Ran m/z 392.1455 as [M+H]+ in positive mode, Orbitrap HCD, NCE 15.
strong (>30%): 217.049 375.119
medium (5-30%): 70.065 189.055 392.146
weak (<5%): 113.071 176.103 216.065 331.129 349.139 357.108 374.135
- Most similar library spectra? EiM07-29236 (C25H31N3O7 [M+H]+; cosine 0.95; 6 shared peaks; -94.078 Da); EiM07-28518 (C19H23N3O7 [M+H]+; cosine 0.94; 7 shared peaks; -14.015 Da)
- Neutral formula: C18H21N3O7
- Calculated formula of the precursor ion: C18H22N3O7+
- Neutral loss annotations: H3N (ammonia) to 375.119
- Translate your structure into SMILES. Cc1c(CC(=O)NC(CCCNC(N)=O)C(=O)O)c(=O)oc2cc(O)ccc12
- Compound: EiM07-20341
